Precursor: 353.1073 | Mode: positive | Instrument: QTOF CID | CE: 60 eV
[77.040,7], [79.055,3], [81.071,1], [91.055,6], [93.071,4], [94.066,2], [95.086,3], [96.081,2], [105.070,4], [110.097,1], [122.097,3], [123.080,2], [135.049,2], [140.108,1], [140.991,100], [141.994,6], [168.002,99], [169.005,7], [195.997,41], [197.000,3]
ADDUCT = [M+H]+
NEUTRAL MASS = 352.0990
CANDIDATE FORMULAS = C17H18ClFN2O3 (+2.9 ppm), C17H21Cl2F3 (+7.9 ppm), C11H21N4O5PS (+8.5 ppm), C13H14F2N8S (-8.5 ppm), C9H23F2N4O2PS2 (+9.1 ppm); 113 CHNOPSFCl formulas within 10 ppm
FORMULA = C17H18ClFN2O3
PRECURSOR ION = C17H19ClFN2O3+
FRAGMENTS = 195.997 C9H4ClFNO+, 168.002 C8H4ClFN+, 91.055 C7H7+
RDBE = 9
SMILES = Fc1ccc2[nH]c(C(=O)NC3CC(O)C34CCOCC4)c(Cl)c2c1
